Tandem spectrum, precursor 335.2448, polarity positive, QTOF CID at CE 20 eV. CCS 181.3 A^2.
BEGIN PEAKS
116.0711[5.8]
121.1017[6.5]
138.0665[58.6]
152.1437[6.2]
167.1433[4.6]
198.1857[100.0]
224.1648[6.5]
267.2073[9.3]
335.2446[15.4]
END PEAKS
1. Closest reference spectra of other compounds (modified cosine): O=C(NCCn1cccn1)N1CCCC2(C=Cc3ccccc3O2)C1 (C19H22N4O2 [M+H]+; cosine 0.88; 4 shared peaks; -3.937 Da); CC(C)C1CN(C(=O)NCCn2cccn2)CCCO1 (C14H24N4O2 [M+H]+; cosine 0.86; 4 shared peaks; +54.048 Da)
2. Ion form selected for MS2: [M+H]+
3. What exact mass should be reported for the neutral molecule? 334.2369
4. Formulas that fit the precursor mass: C15H31FN4O3 (-1.5 ppm), C18H30N4O2 (+1.9 ppm), C17H35ClN2O2 (-3.5 ppm); 13 CHNOPSFCl formulas within 10 ppm
5. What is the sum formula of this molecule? C18H30N4O2
6. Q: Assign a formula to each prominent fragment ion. 267.2073 C15H27N2O2+; 198.1857 C12H24NO+; 138.0665 C6H8N3O+
7. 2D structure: CCOC1CC(N(C)C(=O)NCCn2cccn2)C12CCCCC2
8. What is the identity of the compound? 3-{3-ethoxyspiro[3.5]nonan-1-yl}-3-methyl-1-[2-(1H-pyrazol-1-yl)ethyl]urea
